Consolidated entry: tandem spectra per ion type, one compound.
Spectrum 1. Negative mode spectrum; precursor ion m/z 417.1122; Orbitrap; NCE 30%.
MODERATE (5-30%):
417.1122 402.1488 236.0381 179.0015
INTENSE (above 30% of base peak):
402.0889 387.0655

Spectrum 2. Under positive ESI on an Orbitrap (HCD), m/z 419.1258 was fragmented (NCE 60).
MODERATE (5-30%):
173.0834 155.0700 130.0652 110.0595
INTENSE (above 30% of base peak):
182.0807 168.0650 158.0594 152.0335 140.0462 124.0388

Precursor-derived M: 418.1195 from 417.1122 as [M-H]-; 418.1185 from 419.1258 as [M+H]+.
Q: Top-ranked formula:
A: C20H22N2O6S
Q: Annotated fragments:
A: from the [M-H]- precursor, 402.0889 C19H18N2O6S-; 387.0655 C18H15N2O6S-; 236.0381 C11H10NO3S-
Q: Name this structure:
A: 4-(3,5-DIMETHYL-1,2-OXAZOL-4-YL)-N-(3,4,5-TRIMETHOXYPHENYL)BENZENE-1-SULFONAMIDE
Q: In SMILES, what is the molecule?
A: COc1cc(NS(=O)(=O)c2ccc(-c3c(C)noc3C)cc2)cc(OC)c1OC
